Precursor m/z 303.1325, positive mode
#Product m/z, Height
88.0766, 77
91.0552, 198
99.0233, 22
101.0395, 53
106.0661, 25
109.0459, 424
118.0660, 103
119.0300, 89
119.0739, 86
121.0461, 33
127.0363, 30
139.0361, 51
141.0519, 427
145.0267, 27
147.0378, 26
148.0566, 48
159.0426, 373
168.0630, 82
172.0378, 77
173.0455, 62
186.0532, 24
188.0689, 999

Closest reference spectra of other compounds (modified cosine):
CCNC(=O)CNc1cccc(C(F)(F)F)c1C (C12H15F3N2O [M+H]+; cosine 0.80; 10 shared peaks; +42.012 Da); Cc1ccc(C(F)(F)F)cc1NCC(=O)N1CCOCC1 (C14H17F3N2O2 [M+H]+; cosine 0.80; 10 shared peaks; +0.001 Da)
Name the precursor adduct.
[M+H]+
If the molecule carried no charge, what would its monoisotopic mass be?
302.1242
What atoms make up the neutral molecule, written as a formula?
C14H17F3N2O2
Canonical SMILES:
Cc1ccc(NCC(=O)N2CCOCC2)cc1C(F)(F)F
Which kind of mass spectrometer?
Bruker timsTOF Pro 2
Which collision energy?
60 eV
CCS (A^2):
169.6
